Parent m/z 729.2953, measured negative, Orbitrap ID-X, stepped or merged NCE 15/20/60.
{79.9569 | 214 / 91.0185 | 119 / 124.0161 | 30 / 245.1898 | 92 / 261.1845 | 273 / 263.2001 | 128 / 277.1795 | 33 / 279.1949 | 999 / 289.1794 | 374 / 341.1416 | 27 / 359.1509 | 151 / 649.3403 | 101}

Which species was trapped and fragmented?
[M-H]-
Formula:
C35H54O12S2
Peak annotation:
289.1794 C18H25O3-, 279.1949 C17H27O3-, 263.2001 C17H27O2-, 261.1845 C17H25O2-, 79.9569 O3S-
Mass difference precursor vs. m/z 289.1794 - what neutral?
C17H28O9S2
Canonical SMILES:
CCCCCCCCCCCc1c(O)cc(O)cc1C(=O)OC(CCC)CCCCCCCc1cc(OS(=O)(=O)O)cc(OS(=O)(=O)O)c1
